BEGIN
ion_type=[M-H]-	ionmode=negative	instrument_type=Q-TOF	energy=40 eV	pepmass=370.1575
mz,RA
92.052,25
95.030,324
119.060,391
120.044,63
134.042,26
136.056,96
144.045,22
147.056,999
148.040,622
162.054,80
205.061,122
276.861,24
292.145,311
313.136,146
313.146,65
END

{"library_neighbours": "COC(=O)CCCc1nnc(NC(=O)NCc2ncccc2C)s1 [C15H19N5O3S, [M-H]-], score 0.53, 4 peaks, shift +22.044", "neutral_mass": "371.1645", "candidate_formulas": "C20H22FN3O3 (+0.7 ppm), C13H22FN9OS (-1.2 ppm), C12H21N9O5 (-4.8 ppm), C11H27FN7O2PS (-5.6 ppm), C12H27ClFN7OS (-6.1 ppm); 70 CHNOPSFCl formulas within 10 ppm", "formula": "C20H22FN3O3", "precursor_ion": "C20H21FN3O3-", "smiles": "NC(=O)COc1cccc(CNC(=O)N2CCCC2c2cccc(F)c2)c1"}
